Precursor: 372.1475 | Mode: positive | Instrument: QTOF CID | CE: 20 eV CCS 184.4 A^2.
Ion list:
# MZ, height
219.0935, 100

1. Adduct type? [M+H]+
2. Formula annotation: C18H18FN5O3
3. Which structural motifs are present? amide; tertiary amine; benzene ring; pyrrolidine; aryl fluoride
4. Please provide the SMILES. O=C(NC1CC1)c1noc(C2CCCN2Cc2nc3cc(F)ccc3o2)n1
